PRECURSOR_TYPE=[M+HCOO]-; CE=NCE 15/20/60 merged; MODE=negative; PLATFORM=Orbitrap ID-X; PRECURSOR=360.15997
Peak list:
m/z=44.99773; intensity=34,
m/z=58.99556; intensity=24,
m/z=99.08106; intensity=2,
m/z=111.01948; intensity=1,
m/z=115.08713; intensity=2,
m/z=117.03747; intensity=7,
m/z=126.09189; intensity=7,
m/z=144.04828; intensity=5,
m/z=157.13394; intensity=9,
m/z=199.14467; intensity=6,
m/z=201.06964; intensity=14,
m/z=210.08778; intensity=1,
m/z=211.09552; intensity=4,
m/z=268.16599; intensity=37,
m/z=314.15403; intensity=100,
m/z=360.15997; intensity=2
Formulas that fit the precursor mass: C14H25N3O3S (+0.3 ppm), C13H27ClFNO4 (+1.6 ppm), C11H26FN3O4S (-3.3 ppm); 15 CHNOPSFCl formulas within 5 ppm. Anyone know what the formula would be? C14H25N3O3S. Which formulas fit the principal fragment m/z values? 314.15403 C14H24N3O3S-, 268.16599 C13H22N3O3-, 201.06964 C8H13N2O2S-, 199.14467 C10H19N2O2-, 157.13394 C8H17N2O-, 144.04828 C6H10NOS-, 126.09189 C7H12NO-, 58.99556 C2H3S-. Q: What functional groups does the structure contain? amide, thioether. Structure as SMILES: O=C(N1CSCC1C(=O)NCCCNC(C)=O)C(C)(C)C.
